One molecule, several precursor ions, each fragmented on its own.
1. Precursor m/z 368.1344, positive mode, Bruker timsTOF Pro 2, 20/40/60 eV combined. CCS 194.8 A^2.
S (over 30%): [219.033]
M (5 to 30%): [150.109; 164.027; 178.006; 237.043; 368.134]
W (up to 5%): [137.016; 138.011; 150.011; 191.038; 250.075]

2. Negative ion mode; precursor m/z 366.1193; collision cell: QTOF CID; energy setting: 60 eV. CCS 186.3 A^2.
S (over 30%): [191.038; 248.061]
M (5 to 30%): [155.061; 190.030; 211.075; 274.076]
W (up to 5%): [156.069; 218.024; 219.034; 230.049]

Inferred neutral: 367.1271 from 368.1344 as [M+H]+, 367.1266 from 366.1193 as [M-H]-
Formula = C18H20ClF2N3O
Fragments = from the [M+H]+ precursor, 250.075 C12H13ClN3O+; 219.033 C11H8ClN2O+; 150.109 C7H14F2N+
Smiles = C(=O)(c1nc(-c2cccc(Cl)c2)[nH]c1C)N(C)C1CCC(F)(F)CC1
Name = 2-(3-chlorophenyl)-N-(4,4-difluorocyclohexyl)-N,5-dimethyl-1H-imidazole-4-carboxamide
